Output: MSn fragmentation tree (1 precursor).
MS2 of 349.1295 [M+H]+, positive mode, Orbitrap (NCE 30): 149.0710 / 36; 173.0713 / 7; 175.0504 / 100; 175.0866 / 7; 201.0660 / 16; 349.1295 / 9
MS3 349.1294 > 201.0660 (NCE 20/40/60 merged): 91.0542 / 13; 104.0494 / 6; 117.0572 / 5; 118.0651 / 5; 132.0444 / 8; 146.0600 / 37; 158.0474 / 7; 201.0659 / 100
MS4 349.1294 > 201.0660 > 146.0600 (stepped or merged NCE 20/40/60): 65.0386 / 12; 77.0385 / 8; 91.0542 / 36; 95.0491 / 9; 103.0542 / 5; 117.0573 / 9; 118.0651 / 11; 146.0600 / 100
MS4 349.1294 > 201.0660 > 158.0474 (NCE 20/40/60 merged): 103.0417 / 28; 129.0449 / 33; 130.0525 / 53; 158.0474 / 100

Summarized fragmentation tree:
C19H17N4O3+ -(C8H8N2O)-> C11H9N2O2+ -(C2HNO)-> C9H8NO+
C19H17N4O3+ -(C8H8N2O)-> C11H9N2O2+ -(C2H3O)-> C9H6N2O+
Proposed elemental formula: C19H16N4O3. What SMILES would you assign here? Cc1ccc(NC(=O)c2ccc3[nH]c(=O)n(C)c3c2)cc1-c1ncco1.
